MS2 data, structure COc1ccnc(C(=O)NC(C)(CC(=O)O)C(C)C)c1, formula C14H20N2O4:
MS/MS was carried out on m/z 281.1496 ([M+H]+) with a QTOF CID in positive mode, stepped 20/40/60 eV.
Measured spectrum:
281.151 21 C14H21N2O4+
221.130 10 C12H17N2O2+
153.067 100 C7H9N2O2+
136.040 24 C7H6NO2+
135.056 5 C7H7N2O+
111.081 10 C7H11O+
108.045 97 C6H6NO+
93.022 9 C5H3NO+
